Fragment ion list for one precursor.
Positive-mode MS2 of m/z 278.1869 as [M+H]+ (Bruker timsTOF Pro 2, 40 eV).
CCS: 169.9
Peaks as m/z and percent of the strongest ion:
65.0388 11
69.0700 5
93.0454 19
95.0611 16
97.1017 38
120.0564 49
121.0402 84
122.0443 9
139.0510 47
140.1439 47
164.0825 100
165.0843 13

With [M+H]+ as the ion type, we get M = 278.1869 - 1.0073 = 277.1796.
For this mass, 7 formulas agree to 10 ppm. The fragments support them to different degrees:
C15H23N3O2 +2.2 ppm, 95%
C13H28NO3P -3.8 ppm, 92%
C14H28ClNO2 -4.4 ppm, 89%
Coverage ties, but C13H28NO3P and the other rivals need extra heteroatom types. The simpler C15H23N3O2 is right (+2.2 ppm; RDBE 6).
Interpreting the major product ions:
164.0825 C8H10N3O+, loss of C7H14O
140.1439 C9H18N+, loss of C6H6N2O2
121.0402 C6H5N2O+, loss of C9H19NO
120.0564 C6H6N3+, loss of C9H18O2
97.1017 C7H13+, loss of C8H11N3O2
95.0611 C5H7N2+, loss of C10H17NO2
93.0454 C5H5N2+, loss of C10H19NO2
69.0700 C5H9+, loss of C10H15N3O2
Structural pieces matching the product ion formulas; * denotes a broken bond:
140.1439 *CCN(*)CC1CCCCC1
121.0402 *C(=O)c1ccc(C)nn1
97.1017 *CC1CCCCC1
95.0611 *c1ccc(C)nn1
The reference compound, Cc1ccc(C(=O)N(CCO)CC2CCCCC2)nn1, has the formula C15H23N3O2.
